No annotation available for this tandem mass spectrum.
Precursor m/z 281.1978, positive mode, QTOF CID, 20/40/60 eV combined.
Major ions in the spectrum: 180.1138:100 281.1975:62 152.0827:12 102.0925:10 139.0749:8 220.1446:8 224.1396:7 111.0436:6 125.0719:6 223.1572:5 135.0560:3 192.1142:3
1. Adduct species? [M+H]+
2. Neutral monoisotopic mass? 280.1899
3. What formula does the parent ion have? C14H25N4O2+
4. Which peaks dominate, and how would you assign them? 224.1396 C11H18N3O2+; 220.1446 C12H18N3O+; 180.1138 C9H14N3O+; 152.0827 C7H10N3O+; 102.0925 C5H12NO+
5. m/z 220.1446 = C12H18N3O+
6. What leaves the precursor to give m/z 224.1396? C3H7N
7. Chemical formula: C14H24N4O2
8. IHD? 5
9. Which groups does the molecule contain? alcohol, tertiary amine, aniline nitrogen, piperazine
10. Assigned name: 1-ethyl-3-[(3R,5S)-4-(2-hydroxyethyl)-3,5-dimethylpiperazin-1-yl]-1,2-dihydropyrazin-2-one
11. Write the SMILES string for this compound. CCn1ccnc(N2CC(C)N(CCO)C(C)C2)c1=O
